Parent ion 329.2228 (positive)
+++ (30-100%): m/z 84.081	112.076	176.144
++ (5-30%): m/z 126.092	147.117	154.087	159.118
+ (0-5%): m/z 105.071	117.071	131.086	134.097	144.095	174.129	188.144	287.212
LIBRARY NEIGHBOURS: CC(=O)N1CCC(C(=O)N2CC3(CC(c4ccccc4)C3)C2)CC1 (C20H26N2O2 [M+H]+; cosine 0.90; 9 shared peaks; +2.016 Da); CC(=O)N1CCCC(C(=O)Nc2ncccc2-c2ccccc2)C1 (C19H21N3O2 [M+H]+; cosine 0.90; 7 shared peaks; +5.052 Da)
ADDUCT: [M+H]+
NEUTRAL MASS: 328.2151
CANDIDATE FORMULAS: C20H28N2O2 (+1.4 ppm), C10H26F2N8O2 (+2.6 ppm), C18H27F3N2 (+8.8 ppm), C16H24N8 (+9.5 ppm), C15H26F2N6 (-9.7 ppm); 19 CHNOPSFCl formulas within 10 ppm
FORMULA: C20H28N2O2
FRAGMENTS: 176.144 C12H18N+, 159.118 C12H15+, 154.087 C8H12NO2+, 147.117 C11H15+, 126.092 C7H12NO+, 112.076 C6H10NO+, 84.081 C5H10N+
SMILES: CC(=O)N1CCCC(C(=O)N2CCc3c(cccc3C(C)C)C2)C1
INSTRUMENT: Bruker timsTOF Pro 2
COLLISION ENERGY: 40 eV
CCS: 184.7
